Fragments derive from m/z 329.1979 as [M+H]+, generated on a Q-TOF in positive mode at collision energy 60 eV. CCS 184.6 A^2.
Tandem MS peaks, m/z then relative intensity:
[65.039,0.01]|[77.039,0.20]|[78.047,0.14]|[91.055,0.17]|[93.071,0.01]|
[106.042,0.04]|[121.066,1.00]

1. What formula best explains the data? C18H24N4O2
2. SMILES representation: COc1ccc(Cn2ccc(NC(=O)N3CCCC3(C)C)n2)cc1
